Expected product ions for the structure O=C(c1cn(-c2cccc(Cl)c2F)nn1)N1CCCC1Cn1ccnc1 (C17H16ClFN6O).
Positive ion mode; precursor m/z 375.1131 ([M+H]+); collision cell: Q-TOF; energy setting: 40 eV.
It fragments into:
195.9969	100
279.0698	35
84.0817	19
168.0019	16
244.1016	4
307.0764	3
198.0119	3
182.0174	3
